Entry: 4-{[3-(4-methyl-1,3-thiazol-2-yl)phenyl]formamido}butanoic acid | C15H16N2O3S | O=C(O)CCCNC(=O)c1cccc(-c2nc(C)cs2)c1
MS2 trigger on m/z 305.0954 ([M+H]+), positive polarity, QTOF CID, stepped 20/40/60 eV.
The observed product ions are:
103.055   2%
130.066   3% C9H8N+
134.007   2%
140.050   2% C10H6N+
147.027   8%
159.014   5% C9H5NS+
173.030   4% C10H7NS+
174.038   82% C10H8NS+
202.033   100% C11H8NOS+
220.044   9%
305.096   13% C15H17N2O3S+
Ion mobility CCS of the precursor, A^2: 166.8
